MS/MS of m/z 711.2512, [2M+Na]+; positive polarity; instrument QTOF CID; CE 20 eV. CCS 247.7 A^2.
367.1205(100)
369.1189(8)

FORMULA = C17H20N4O2S
